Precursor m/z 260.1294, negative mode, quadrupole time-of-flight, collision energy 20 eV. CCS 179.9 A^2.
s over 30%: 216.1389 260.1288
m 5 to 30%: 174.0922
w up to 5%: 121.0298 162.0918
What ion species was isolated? [M-H]-
Candidate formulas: C15H19NO3 (+0.7 ppm), C8H19N7OS (-1.9 ppm), C9H20N5O2P (+4.7 ppm), C13H16FN5 (-8.8 ppm); 9 CHNOPSFCl formulas within 10 ppm
Which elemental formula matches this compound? C15H19NO3
What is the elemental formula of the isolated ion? C15H18NO3-
What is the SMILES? CC(C)N(C(=O)c1cccc(C(=O)O)c1)C1CCC1
